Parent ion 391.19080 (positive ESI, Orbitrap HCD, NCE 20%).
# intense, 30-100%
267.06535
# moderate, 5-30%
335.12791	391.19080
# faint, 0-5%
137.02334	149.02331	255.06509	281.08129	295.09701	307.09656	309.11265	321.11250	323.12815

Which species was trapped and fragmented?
[M+H]+
What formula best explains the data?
C25H26O4
Report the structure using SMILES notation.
CC(C)=CCCC(C)=CCc1cc(-c2coc3cc(O)ccc3c2=O)ccc1O
Any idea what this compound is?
Corylifol A
